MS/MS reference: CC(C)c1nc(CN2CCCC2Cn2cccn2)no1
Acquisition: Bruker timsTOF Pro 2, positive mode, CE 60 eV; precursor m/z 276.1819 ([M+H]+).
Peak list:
MZ | rel. int. | Annotation
67.0545 | 4 | C5H7+
68.0496 | 8 | C4H6N+
69.0698 | 6 | C5H9+
77.0384 | 5 | C6H5+
79.0539 | 5 | C6H7+
80.0497 | 12 | C5H6N+
81.0568 | 12 | C5H7N+
82.0648 | 6 | C5H8N+
84.0813 | 7 | C5H10N+
94.0651 | 13 | C6H8N+
96.0809 | 100 | C6H10N+
123.0915 | 2 | C7H11N2+
